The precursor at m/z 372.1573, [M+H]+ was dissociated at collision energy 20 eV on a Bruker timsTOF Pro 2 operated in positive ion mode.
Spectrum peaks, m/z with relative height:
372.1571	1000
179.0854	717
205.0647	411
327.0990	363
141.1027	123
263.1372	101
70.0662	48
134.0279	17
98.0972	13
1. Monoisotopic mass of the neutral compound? 371.1490
2. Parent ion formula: C14H25F3N3O3S+
3. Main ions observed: 327.0990 C12H18F3N2O3S+, 263.1372 C12H18F3N2O+, 205.0647 C7H13N2O3S+, 141.1027 C7H13N2O+, 70.0662 C4H8N+
4. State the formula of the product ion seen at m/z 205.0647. C7H13N2O3S+
5. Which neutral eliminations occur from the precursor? C2H7N (dimethylamine or ethylamine) to 327.0990
6. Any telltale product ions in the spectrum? 70.0662 = pyrrolinium (proline/pyrrolidine immonium)
7. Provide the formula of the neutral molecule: C14H24F3N3O3S
8. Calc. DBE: 3
9. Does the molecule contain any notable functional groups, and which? sulfonamide; urea; pyrrolidine; trifluoromethyl
10. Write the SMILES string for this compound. CCNS(=O)(=O)C1CCN(C(=O)NCC2(C(F)(F)F)CCCC2)C1
11. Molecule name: 3-(ethylsulfamoyl)-N-{[1-(trifluoromethyl)cyclopentyl]methyl}pyrrolidine-1-carboxamide
